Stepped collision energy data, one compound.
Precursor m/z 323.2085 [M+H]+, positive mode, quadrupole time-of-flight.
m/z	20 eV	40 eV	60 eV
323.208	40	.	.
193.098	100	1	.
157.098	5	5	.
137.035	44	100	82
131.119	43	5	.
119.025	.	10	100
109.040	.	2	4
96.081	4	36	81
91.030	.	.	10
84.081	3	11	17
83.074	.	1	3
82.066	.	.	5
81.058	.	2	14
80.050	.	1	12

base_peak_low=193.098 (C10H13N2O2+); base_peak_high=119.025 (C6H3N2O+)
Question: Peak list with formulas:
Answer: 193.098 C10H13N2O2+, 137.035 C6H5N2O2+, 131.119 C6H15N2O+, 119.025 C6H3N2O+, 96.081 C6H10N+, 91.030 C5H3N2+, 84.081 C5H10N+, 81.058 C5H7N+
Question: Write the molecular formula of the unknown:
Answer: C16H26N4O3
Question: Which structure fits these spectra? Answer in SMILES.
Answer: CC(C)COc1ccc(NC(=O)NCC2(O)CCN(C)C2)cn1
Question: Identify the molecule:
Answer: 3-[(3-hydroxy-1-methylpyrrolidin-3-yl)methyl]-1-[6-(2-methylpropoxy)pyridin-3-yl]urea
